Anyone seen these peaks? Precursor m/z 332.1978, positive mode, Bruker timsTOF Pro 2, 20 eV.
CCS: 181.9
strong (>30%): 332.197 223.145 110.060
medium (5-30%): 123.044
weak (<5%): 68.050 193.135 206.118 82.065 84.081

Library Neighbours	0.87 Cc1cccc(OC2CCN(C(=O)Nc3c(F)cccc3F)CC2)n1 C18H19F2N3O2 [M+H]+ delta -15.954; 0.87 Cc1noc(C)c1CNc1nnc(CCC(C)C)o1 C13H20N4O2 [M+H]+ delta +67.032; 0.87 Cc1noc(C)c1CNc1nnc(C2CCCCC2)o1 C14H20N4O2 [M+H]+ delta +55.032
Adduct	[M+H]+
Formula	C18H25N3O3
Precursor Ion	C18H26N3O3+
Fragments	223.145 C12H19N2O2+, 193.135 C11H17N2O+, 123.044 C7H7O2+, 110.060 C6H8NO+, 68.050 C4H6N+
Smiles	Cc1cc(C(=O)NC2CCN(Cc3c(C)noc3C)CC2)c(C)o1
